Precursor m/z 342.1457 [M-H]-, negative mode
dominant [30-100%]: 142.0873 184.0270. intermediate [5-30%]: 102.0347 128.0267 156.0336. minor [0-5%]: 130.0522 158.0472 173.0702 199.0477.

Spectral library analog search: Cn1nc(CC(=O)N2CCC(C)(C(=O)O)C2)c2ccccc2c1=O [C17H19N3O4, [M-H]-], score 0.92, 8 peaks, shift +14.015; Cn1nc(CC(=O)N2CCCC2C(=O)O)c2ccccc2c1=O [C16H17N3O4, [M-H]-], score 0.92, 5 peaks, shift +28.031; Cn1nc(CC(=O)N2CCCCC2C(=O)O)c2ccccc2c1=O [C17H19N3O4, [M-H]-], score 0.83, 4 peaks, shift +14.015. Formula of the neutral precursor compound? C18H21N3O4. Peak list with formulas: 184.0270 C10H4N2O2-; 156.0336 C9H4N2O-; 142.0873 C7H12NO2-. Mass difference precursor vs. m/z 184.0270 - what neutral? C8H16NO2. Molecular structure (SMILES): CC1CC(C(=O)O)CN(C(=O)Cc2nn(C)c(=O)c3ccccc23)C1. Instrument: Bruker timsTOF Pro 2. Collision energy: 60 eV. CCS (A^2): 193.4.
